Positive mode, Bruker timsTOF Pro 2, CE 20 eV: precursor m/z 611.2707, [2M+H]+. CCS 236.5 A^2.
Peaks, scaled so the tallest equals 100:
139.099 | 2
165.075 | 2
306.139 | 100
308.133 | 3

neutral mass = 305.1310
formula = C14H19N5OS
rdbe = 8
smiles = C(NC(=O)NCc1nnc2n1CCC2)c1ccc(CC)s1
